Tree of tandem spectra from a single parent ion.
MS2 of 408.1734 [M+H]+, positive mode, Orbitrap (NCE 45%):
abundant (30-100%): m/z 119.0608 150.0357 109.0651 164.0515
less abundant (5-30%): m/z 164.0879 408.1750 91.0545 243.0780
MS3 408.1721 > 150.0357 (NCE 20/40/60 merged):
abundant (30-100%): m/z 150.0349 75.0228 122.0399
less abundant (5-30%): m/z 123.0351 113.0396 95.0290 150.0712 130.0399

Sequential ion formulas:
C23H23FN3O3+ -(C15H18N2O2)-> C8H5FNO+
Q: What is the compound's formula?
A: C23H22FN3O3
Q: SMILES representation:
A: N1(C(=O)c2nn(-c3ccccc3C)c(=O)cc2OC)c2ccc(F)cc2CCC1C
